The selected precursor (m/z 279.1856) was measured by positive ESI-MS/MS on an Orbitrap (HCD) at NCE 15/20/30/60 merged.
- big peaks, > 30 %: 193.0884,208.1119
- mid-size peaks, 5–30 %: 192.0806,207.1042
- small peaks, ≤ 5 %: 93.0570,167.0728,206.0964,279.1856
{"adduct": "[M+H]+", "formula": "C19H22N2", "smiles": "Cc1ccc(C(=CCN2CCCC2)c2ccccn2)cc1", "name": "triprolidine"}
